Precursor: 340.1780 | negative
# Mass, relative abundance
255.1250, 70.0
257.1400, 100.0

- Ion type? [M-H]-
- Which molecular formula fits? C18H23N5O2
- Major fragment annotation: 257.1400 C14H17N4O-, 255.1250 C14H15N4O-
- Write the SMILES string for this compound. CNCc1c(C)cc(C(=O)Nc2cn[nH]c2C(=O)NC2CC2)cc1C
- Instrument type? Orbitrap ID-X
- Energy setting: NCE 45
